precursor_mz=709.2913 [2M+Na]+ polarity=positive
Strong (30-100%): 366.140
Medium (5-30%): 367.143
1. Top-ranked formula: C16H20F3N3O2
2. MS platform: Bruker timsTOF Pro 2
3. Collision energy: 40 eV
4. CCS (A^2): 248.2
